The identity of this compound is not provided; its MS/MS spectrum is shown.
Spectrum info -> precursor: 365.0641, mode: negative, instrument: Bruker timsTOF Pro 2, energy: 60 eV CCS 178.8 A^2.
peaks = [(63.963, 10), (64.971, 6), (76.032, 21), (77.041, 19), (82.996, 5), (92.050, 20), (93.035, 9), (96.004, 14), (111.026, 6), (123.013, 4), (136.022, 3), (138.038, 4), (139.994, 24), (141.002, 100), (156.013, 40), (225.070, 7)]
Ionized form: [M-H]-
Predicted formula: C16H18N2O4S2
Report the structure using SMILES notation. O=C(O)c1ccc(S(=O)(=O)N2CCN(Cc3cccs3)CC2)cc1
Record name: 4-({4-[(thiophen-2-yl)methyl]piperazin-1-yl}sulfonyl)benzoic acid
